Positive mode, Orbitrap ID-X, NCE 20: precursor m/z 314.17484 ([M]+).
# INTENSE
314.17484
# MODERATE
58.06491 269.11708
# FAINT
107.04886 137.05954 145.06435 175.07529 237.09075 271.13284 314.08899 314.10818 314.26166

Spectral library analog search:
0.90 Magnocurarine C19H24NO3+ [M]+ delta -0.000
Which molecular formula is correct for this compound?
C19H24NO3+
Loss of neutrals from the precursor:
C2H7N (dimethylamine or ethylamine) to 269.11708
How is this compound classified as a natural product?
Alkaloids / Tyrosine alkaloids / Isoquinoline alkaloids
What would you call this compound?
Lotusine
SMILES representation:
COc1cc2c(cc1O)CC[N+](C)(C)C2Cc1ccc(O)cc1
Producer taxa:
Nelumbo nucifera, Magnolia officinalis
